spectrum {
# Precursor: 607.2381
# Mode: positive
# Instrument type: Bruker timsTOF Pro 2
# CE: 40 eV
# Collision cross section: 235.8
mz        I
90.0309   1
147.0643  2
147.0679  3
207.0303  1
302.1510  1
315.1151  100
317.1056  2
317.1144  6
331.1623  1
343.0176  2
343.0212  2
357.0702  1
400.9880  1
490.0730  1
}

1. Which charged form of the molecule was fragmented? [2M+Na]+
2. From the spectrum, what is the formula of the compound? C15H20N2O2S
3. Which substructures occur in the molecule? amide, thioether, benzene ring, piperidine
4. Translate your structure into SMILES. CC(Sc1ccccc1)C(=O)N1CCC(C(N)=O)CC1
